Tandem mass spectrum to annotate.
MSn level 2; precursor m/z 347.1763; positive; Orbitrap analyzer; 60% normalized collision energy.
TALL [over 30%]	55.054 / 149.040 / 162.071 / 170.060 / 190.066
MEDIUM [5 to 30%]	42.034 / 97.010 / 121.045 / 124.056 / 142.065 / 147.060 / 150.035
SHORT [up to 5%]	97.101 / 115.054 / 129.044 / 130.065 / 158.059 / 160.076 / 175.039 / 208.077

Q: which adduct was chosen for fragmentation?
[M+H]+
Empirical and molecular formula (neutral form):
C19H23FN2O3
Enter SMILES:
C1(=O)NC(C)=C(C(=O)OCC2CCCCC2)C(c2ccccc2F)N1
